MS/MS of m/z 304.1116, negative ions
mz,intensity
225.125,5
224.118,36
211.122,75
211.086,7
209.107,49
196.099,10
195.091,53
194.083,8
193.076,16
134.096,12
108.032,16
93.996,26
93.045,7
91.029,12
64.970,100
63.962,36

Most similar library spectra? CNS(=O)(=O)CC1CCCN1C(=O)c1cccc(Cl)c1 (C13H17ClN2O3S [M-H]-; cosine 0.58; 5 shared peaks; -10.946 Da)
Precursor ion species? [M-H]-
Monoisotopic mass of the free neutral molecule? 305.1198
Write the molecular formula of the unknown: C15H19N3O2S
Identify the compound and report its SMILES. CNS(=O)(=O)c1cccnc1Nc1cccc(C(C)C)c1
Which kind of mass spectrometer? Orbitrap ID-X
Collision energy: NCE 60%
